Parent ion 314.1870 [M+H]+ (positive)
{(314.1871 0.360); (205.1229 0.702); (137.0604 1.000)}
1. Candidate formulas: C13H26F3N3S (-0.7 ppm), C18H23N3O2 (+2.2 ppm), C10H27N5O4S (+4.3 ppm), C15H27N3O2S (-8.5 ppm); 25 CHNOPSFCl formulas within 10 ppm
2. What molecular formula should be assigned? C18H23N3O2
3. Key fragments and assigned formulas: 205.1229 C13H17O2+, 137.0604 C8H9O2+
4. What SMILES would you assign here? COc1ccc(CNc2ccnc(C)n2)c(OC2CCCC2)c1
5. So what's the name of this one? N-{[2-(cyclopentyloxy)-4-methoxyphenyl]methyl}-2-methylpyrimidin-4-amine
6. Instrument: Bruker timsTOF Pro 2
7. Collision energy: 20 eV
8. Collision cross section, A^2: 182.8
